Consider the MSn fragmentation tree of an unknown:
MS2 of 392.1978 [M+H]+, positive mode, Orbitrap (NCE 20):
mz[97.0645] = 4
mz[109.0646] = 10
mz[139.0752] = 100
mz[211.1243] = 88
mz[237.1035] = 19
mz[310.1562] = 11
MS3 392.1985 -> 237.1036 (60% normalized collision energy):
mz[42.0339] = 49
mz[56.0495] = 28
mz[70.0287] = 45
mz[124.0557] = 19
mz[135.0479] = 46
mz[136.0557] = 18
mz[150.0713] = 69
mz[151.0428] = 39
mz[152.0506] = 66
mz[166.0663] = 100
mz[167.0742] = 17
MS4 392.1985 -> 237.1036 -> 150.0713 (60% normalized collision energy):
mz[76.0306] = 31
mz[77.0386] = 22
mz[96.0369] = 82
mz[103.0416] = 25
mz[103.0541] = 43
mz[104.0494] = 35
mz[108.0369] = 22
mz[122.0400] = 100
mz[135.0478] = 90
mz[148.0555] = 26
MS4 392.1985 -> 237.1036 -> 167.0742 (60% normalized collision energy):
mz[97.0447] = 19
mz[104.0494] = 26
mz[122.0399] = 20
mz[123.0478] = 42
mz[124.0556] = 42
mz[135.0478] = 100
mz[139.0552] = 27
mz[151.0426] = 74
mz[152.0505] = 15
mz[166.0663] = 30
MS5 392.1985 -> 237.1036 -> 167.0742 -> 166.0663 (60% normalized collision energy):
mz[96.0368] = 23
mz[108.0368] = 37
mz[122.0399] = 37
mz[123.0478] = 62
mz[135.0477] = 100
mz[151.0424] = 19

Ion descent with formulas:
C20H27FN3O4+ -(C8H13NO2)-> C12H14FN2O2+ -(C3H5NO2)-> C9H9FN+
C20H27FN3O4+ -(C8H13NO2)-> C12H14FN2O2+ -(C3H4NO)-> C9H10FNO+ -(H)-> C9H9FNO+
Formula	C20H26FN3O4
Smiles	c1(F)ccc(N2CCN(C(=O)NC(COC)c3ccc(C)o3)CC2)cc1OC
